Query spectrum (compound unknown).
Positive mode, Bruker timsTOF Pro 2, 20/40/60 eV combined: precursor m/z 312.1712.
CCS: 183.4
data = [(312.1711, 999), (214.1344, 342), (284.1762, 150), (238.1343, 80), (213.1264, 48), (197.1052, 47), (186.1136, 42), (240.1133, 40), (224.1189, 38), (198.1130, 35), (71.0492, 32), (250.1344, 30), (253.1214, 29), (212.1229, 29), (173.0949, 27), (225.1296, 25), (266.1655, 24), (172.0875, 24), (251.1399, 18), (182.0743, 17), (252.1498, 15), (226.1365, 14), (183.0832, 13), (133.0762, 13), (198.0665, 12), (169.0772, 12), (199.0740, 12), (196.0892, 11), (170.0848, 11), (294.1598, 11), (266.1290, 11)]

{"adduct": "[M+H]+", "neutral_mass": "311.1634", "precursor_ion": "C18H22N3O2+", "fragments": "284.1762 C17H22N3O+; 240.1133 C14H14N3O+; 238.1343 C15H16N3+; 224.1189 C14H14N3+; 214.1344 C13H16N3+; 186.1136 C12H14N2+; 71.0492 C4H7O+", "neutral_losses": "CO (carbon monoxide) to 284.1762, C3H6O2 (C3H6O2 (methyl acetate or propionic acid)) to 238.1343, C4H8O2 (C4H8O2) to 224.1189", "formula": "C18H21N3O2", "rdbe": "10", "groups": "amide, benzene ring, imidazole", "smiles": "c12nc(-c3cccc(NC(=O)C4CCCO4)c3)cn1CCCC2"}
